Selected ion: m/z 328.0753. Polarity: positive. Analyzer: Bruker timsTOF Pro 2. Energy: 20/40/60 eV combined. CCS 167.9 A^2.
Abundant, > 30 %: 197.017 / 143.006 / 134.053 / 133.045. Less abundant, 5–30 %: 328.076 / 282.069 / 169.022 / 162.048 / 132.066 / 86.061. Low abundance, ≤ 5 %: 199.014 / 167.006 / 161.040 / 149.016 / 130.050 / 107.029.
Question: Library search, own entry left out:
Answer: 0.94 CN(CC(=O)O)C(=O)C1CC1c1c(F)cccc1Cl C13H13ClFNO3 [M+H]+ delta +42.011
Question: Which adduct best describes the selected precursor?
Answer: [M+H]+
Question: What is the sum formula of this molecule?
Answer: C15H15ClFNO4
Question: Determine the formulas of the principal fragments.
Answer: 282.069 C14H14ClFNO2+; 197.017 C10H7ClFO+; 169.022 C9H7ClF+; 143.006 C7H5ClF+; 134.053 C9H7F+; 133.045 C9H6F+; 132.066 C5H10NO3+; 86.061 C4H8NO+
Question: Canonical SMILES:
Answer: O=C(O)C1CN(C(=O)C2CC2c2c(F)cccc2Cl)CCO1
